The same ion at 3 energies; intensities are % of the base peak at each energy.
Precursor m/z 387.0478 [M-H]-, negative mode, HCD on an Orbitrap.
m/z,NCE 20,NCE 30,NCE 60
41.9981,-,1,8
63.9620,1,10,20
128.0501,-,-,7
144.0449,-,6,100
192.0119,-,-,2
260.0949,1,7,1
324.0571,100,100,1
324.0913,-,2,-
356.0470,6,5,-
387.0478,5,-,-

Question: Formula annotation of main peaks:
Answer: 324.0571 C17H12N2O3S-, 63.9620 O2S-
Question: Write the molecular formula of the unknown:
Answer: C18H16N2O4S2
Question: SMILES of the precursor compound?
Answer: c1ccc(C(=O)NS(=O)(=O)c2cccc3ncccc23)cc1C[S+](C)[O-]
